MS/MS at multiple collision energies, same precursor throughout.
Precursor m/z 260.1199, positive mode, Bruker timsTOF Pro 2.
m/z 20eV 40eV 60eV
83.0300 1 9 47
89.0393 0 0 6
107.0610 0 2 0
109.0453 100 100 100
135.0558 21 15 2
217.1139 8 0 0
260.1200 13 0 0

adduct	[M+H]+
fragments	135.0558 C7H7N2O+, 109.0453 C7H6F+
formula	C14H14FN3O
smiles	O=C(NCc1ccc(F)cc1)c1cn(C2CC2)cn1
